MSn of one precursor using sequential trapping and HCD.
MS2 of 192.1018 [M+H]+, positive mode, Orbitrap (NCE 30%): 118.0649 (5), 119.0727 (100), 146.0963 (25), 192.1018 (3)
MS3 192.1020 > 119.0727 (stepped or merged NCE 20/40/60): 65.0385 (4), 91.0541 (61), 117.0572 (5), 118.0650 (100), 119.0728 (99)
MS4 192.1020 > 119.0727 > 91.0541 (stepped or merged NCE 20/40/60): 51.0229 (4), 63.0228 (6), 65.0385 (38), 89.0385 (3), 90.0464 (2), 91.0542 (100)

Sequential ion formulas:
C11H14NO2+ -(C3H5O2)-> C8H9N+ -(CH2N)-> C7H7+
Assigned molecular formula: C11H13NO2
Predicted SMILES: CC(C(=O)O)N1CCc2ccccc21
